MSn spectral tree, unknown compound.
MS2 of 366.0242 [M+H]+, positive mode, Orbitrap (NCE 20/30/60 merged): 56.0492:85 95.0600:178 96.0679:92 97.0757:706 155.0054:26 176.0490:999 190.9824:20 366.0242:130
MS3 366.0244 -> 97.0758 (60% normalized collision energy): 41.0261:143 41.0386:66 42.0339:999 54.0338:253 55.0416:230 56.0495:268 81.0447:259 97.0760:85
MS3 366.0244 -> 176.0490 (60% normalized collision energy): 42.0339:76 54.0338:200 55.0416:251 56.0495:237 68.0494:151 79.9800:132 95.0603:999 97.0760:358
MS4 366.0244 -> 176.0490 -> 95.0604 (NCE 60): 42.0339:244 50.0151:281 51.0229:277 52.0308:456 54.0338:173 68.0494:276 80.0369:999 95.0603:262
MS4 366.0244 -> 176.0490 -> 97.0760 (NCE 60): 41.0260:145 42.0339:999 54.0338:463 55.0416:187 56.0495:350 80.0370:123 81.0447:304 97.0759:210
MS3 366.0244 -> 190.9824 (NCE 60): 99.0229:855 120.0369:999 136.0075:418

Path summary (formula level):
C13H15Cl2FN3O2S+ -(C8H6Cl2FNO2S)-> C5H9N2+
C13H15Cl2FN3O2S+ -(C8H5Cl2F)-> C5H10N3O2S+ -(H3NO2S)-> C5H7N2+
C13H15Cl2FN3O2S+ -(C8H5Cl2F)-> C5H10N3O2S+ -(HNO2S)-> C5H9N2+
C13H15Cl2FN3O2S+ -(C5H9N3O2S)-> C8H6Cl2F+
1. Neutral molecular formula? C13H14Cl2FN3O2S
2. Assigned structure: Cc1cnn(C)c1S(=O)(=O)NC(C)c1cc(F)c(Cl)cc1Cl
3. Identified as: N-[1-(2,4-dichloro-5-fluorophenyl)ethyl]-1,4-dimethyl-1H-pyrazole-5-sulfonamide
